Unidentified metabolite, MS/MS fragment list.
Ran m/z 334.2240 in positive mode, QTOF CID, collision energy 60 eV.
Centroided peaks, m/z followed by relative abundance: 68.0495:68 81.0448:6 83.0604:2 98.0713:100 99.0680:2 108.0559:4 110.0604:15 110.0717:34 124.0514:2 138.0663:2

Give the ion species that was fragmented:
[M+H]+
Give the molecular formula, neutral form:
C17H27N5O2
Assigned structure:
Cc1cc(NC(=O)CN(C)Cc2c(C)noc2C)n(C(C)(C)C)n1
